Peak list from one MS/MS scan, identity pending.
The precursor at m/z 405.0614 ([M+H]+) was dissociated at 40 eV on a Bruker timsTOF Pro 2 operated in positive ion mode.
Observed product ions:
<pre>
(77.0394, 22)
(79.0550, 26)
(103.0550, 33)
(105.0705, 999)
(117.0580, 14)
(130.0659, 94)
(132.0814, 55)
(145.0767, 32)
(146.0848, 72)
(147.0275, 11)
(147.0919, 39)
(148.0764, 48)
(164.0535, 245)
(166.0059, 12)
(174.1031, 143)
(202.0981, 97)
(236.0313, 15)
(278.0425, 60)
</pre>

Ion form [M+H]+; neutral M computed as 405.0614 - 1.0073 = 404.0541.
Taking C18H17ClN4OS2 from the 258 candidates at 10 ppm (+2.2 ppm error, RDBE 12).
Diagnostic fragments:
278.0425 C12H12N3OS2+, loss of C6H6ClN
105.0705 C8H9+, loss of C10H9ClN4OS2
103.0550 C8H7+, loss of C10H11ClN4OS2
Portions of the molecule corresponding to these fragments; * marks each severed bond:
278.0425 *C(=O)CSc1nnc(NCCc2ccccc2)s1
105.0705 *CCc1ccccc1
103.0550 *CCc1ccccc1
Output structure n1nc(SCC(=O)Nc2ccccc2Cl)sc1NCCc1ccccc1, formula C18H17ClN4OS2.
Isomeric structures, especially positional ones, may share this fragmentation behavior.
